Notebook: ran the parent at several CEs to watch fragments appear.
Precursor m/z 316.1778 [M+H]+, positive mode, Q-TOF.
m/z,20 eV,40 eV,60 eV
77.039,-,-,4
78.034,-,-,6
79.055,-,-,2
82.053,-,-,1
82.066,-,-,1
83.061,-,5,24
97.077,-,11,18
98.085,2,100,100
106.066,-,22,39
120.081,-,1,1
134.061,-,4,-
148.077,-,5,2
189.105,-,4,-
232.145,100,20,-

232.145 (C13H18N3O+) is most intense at low collision energy but is overtaken by 98.085 (C5H10N2+) at high collision energy.
Question: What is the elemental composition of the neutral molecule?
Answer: C16H21N5O2
Question: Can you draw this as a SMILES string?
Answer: C1CN(C(=O)c2ncccc2CC)CC(c2nc(C)no2)N1C
